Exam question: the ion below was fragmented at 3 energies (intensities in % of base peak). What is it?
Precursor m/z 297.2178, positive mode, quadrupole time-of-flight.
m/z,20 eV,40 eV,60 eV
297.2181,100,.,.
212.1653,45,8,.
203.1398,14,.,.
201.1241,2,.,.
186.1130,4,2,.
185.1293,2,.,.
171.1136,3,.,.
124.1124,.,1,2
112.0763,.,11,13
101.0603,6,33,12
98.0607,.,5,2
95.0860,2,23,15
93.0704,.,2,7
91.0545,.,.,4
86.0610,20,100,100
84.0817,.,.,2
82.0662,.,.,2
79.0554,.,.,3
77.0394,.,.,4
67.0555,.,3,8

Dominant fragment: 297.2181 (C16H29N2O3+) at low energy, 86.0610 (C4H8NO+) at high energy.
{"adduct": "[M+H]+", "fragments": "212.1653 C12H22NO2+; 203.1398 C9H19N2O3+; 112.0763 C6H10NO+; 101.0603 C5H9O2+; 95.0860 C7H11+; 86.0610 C4H8NO+", "formula": "C16H28N2O3", "smiles": "CC(=O)N1CCN(CCCC(=O)OC)CC12CCCCC2"}
